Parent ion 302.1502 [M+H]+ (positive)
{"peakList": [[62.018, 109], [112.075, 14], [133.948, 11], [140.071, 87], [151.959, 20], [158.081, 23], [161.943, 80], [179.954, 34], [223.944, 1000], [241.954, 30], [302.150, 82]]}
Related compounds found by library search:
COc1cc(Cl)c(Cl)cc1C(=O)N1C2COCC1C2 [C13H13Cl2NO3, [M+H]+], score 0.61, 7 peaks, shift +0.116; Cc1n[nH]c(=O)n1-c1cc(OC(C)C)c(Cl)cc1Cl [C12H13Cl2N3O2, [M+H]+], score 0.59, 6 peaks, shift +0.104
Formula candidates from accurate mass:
C16H19N3O3 (+0.9 ppm), C9H19N9OS (-1.3 ppm), C9H25ClN5O2P (-1.7 ppm), C8H23N5O5S (+3.1 ppm); 15 CHNOPSFCl formulas within 5 ppm
State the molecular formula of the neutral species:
C16H19N3O3
Instrument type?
Orbitrap ID-X
Energy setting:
NCE 15
